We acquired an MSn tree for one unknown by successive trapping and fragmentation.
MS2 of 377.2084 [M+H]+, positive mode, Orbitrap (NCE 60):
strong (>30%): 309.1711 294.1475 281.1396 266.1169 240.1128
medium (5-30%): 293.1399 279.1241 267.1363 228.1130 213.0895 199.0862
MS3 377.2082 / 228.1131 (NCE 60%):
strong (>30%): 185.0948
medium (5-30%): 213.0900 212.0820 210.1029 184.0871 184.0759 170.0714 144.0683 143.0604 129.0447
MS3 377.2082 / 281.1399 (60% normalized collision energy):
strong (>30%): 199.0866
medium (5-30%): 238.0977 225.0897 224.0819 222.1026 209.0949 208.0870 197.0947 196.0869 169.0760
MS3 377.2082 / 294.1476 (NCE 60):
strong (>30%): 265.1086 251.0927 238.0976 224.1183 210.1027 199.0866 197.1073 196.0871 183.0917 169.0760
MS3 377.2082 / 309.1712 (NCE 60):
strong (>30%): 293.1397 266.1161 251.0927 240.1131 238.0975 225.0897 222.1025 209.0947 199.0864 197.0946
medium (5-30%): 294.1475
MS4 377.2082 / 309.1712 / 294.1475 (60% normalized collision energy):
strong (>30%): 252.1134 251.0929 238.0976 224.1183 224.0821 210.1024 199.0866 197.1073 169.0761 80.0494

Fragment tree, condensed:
C21H25N6O+, minus C5H8N2 gives C16H17N4O+
C21H25N6O+, minus C4H7N2 gives C17H18N4O+
C21H25N6O+, minus C3H4N2 gives C18H21N4O+, minus CH3 gives C17H18N4O+
formula	C21H24N6O
smiles	COc1ccccc1-c1c(C)nn2c(NCCCn3ccnc3)cc(C)nc12
